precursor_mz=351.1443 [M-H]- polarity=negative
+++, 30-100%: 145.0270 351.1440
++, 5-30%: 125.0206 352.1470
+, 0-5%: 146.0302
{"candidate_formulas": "C17H19F3N4O (+1.4 ppm), C14H26ClFN4OS (+4.5 ppm), C12H20N10OS (-7.5 ppm), C13H26Cl2N6O (-8.3 ppm); 61 CHNOPSFCl formulas within 10 ppm", "formula": "C17H19F3N4O", "fragments": "145.0270 C7H4F3-, 125.0206 C7H3F2-", "name": "3-(difluoromethyl)-2-fluoro-N-[1-(1-methyl-1H-pyrazol-5-yl)piperidin-3-yl]benzamide", "smiles": "Cn1nccc1N1CCCC(NC(=O)c2cccc(C(F)F)c2F)C1", "instrument": "Bruker timsTOF Pro 2", "collision_energy": "20 eV", "ccs": "183.4"}
